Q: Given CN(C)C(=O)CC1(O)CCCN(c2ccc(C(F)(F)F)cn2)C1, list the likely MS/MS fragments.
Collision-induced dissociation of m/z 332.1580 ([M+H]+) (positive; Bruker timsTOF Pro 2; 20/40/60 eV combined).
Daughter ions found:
72.0445 7 C3H6NO+
146.0217 13 C6H3F3N+
163.0481 7 C6H6F3N2+
175.0485 18 C7H6F3N2+
213.0645 6 C10H8F3N2+
241.0955 100 C12H12F3N2+
269.0901 7 C13H12F3N2O+
314.1478 50 C15H19F3N3O+
332.1583 51 C15H21F3N3O2+
